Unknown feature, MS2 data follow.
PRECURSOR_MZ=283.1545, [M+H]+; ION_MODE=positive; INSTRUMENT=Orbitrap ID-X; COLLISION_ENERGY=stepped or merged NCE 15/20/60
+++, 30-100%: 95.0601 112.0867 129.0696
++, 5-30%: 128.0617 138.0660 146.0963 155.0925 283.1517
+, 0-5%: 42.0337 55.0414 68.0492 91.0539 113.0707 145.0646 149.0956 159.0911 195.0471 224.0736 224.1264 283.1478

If [M+H]+ is correct, the neutral compound is 283.1545 - 1.0073 = 282.1472 Da.
Neutral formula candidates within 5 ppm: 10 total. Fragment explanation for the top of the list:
C11H18F4N4 +1.6 ppm, 67%
C9H15FN10 +2.5 ppm, 90%
C16H18N4O -3.0 ppm, 98%
C8H20ClFN8 -4.0 ppm, 48%
Fragment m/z 138.0660 (C6H8N3O+) is derivable from C16H18N4O only; C9H15FN10 lacks the atoms for it.
best_formula=C16H18N4O ppm_error=-3.0 rdbe=10
Sub-formulas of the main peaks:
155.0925 C6H11N4O+, loss of C10H8
146.0963 C10H12N+, loss of C6H7N3O
138.0660 C6H8N3O+, loss of C10H11N
129.0696 C10H9+, loss of C6H10N4O
128.0617 C10H8+, loss of C6H11N4O
112.0867 C5H10N3+, loss of C11H9NO
95.0601 C5H7N2+, loss of C11H12N2O
Give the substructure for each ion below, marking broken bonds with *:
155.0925 *N(*)C(=O)NCc1ccn(C)n1
146.0963 *N1C2CCC1c1ccccc12
138.0660 *C(=O)NCc1ccn(C)n1
129.0696 *C1CCC(*)c2ccccc21
The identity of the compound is Cn1ccc(CNC(=O)N2C3CCC2c2ccccc23)n1, formula C16H18N4O.
